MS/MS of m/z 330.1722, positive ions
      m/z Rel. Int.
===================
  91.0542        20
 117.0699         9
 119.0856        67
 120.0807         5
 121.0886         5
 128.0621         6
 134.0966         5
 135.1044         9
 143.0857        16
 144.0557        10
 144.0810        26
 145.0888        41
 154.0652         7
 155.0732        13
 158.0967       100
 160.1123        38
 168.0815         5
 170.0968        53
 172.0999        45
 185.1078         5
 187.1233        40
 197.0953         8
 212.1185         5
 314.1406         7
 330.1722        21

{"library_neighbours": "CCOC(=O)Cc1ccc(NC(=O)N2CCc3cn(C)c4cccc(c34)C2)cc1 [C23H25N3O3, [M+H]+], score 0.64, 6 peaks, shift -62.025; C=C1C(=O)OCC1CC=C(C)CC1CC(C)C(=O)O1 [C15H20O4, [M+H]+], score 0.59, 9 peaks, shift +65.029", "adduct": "[M+H]+", "formula": "C20H19N5", "groups": "aniline nitrogen; nitrile; benzene ring; pyrimidine", "smiles": "Cc1cc(C)c(Nc2ccnc(Nc3ccc(C#N)cc3)n2)c(C)c1", "name": "Dapivirine", "instrument": "Orbitrap ID-X", "collision_energy": "NCE 60"}
